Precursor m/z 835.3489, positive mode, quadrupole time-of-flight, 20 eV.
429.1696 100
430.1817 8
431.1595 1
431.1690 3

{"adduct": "[2M+Na]+", "formula": "C23H23FN4O2", "fragments": "429.1696 C23H23FN4NaO2+"}
